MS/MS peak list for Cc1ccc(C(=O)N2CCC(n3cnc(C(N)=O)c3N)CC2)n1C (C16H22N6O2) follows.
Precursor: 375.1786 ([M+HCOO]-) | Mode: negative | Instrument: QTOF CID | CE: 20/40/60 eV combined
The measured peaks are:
108.021 (rel. 12);
109.075 (rel. 5);
125.046 (rel. 100);
191.094 (rel. 42);
329.178 (rel. 19)
Collision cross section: 195.7
